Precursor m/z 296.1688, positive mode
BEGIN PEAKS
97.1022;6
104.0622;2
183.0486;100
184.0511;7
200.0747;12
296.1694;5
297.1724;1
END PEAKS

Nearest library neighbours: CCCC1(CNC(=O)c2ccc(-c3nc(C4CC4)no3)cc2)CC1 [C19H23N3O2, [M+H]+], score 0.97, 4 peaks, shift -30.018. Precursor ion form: [M+H]+. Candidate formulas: C14H19F2N5 (+2.3 ppm), C16H25NO2S (+3.1 ppm), C8H22ClN9O (-7.0 ppm), C13H21N5O3 (-9.9 ppm); 14 CHNOPSFCl formulas within 10 ppm. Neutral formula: C16H25NO2S. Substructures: sulfone, secondary amine, benzene ring. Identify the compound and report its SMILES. CCC(NCc1cccc(CS(C)(=O)=O)c1)C1CCC1. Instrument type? Bruker timsTOF Pro 2. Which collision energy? 20 eV. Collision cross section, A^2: 169.2.
